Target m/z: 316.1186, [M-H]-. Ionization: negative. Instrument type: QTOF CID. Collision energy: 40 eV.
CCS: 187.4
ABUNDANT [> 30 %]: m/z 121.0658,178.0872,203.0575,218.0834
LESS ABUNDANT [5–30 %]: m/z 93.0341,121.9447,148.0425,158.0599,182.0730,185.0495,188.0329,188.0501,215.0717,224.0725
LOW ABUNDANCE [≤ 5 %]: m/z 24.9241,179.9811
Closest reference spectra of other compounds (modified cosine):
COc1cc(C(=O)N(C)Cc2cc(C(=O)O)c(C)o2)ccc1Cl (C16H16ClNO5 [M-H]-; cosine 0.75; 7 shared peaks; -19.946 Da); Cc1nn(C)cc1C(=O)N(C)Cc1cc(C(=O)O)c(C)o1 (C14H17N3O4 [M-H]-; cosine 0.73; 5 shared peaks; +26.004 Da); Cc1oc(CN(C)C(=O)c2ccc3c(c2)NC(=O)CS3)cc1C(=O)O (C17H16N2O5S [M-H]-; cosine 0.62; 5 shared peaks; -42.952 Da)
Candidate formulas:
C17H19NO5 (-1.4 ppm), C18H15N5O (-5.6 ppm), C12H20ClF4N3 (-7.3 ppm); 45 CHNOPSFCl formulas within 10 ppm
Molecular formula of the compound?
C17H19NO5
Resolved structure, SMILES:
N(C)(Cc1cc(C(=O)O)c(C)o1)C(=O)c1ccc(OC)cc1C
